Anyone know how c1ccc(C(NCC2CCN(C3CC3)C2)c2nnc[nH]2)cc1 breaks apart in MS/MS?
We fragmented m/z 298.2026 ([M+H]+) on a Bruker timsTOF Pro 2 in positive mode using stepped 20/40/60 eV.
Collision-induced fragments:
70.0655 (3, C4H8N+), 77.0388 (9, C6H5+), 91.0545 (16, C7H7+), 103.0545 (4, C8H7+), 104.0496 (7, C7H6N+), 110.0967 (32, C7H12N+), 112.1125 (10, C7H14N+), 120.0805 (5, C8H10N+), 122.0967 (3, C8H12N+), 124.1122 (6, C8H14N+), 131.0606 (34), 139.1238 (2, C8H15N2+), 141.1390 (21, C8H17N2+), 158.0715 (100, C9H8N3+), 229.1704 (8, C15H21N2+), 298.2031 (21, C17H24N5+)
CCS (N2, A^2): 169.0
